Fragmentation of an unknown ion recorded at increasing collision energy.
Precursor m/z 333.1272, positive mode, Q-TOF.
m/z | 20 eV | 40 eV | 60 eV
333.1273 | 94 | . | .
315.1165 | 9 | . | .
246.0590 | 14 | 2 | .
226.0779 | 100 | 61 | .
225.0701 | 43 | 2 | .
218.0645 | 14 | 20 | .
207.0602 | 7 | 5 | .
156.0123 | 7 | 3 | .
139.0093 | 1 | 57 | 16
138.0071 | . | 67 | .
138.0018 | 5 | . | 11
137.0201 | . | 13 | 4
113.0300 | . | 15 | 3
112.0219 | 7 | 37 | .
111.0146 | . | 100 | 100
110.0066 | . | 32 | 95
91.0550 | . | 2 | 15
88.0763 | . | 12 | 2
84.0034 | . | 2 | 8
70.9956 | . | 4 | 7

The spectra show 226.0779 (C10H14N2O2S+) as the strongest signal at low energy, with 111.0146 (C5H5NS+) taking its place at high energy.
1. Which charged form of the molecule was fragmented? [M+H]+
2. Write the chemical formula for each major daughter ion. 246.0590 C13H12NO2S+; 226.0779 C10H14N2O2S+; 225.0701 C10H13N2O2S+; 218.0645 C12H12NOS+; 139.0093 C6H5NOS+; 138.0018 C6H4NOS+; 113.0300 C5H7NS+; 112.0219 C5H6NS+
3. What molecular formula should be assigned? C17H20N2O3S
4. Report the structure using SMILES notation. Cc1ccc(OCc2nc(CC(=O)NC3CC(O)C3)cs2)cc1
5. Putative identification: 2-{2-[(4-methylphenoxy)methyl]-1,3-thiazol-4-yl}-N-[(1s,3s)-3-hydroxycyclobutyl]acetamide
